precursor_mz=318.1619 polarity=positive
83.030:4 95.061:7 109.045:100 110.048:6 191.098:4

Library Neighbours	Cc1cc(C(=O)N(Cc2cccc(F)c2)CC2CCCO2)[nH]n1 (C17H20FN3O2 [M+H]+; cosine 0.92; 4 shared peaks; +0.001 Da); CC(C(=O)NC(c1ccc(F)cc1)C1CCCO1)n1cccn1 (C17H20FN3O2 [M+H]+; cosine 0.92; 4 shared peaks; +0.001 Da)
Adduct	[M+H]+
Candidate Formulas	C17H20FN3O2 (+2.1 ppm), C12H20F5N3O (+6.2 ppm), C10H17F2N9O (+7.0 ppm); 29 CHNOPSFCl formulas within 10 ppm
Formula	C17H20FN3O2
Fragments	109.045 C7H6F+
Diagnostic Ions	109.045 = fluorobenzyl
Rdbe	9
Smiles	Cc1nc(C(=O)N(Cc2ccc(F)cc2)C2CCOCC2)c[nH]1
Instrument	Bruker timsTOF Pro 2
Collision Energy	40 eV
Ccs	179.7
